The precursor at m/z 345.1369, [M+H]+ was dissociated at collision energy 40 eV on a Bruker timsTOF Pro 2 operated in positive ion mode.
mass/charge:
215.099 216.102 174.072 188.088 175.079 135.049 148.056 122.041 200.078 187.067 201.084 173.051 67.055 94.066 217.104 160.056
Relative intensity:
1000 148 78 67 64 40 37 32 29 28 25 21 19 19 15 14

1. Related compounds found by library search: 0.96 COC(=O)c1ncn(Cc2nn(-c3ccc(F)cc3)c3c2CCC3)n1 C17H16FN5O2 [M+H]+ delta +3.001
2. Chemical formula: C17H17FN4O3
3. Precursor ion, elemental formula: C17H18FN4O3+
4. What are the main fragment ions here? 215.099 C13H12FN2+
5. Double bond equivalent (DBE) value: 11
6. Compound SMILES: COCc1nn(Cc2nn(-c3ccc(F)cc3)c3c2CCC3)c(=O)o1
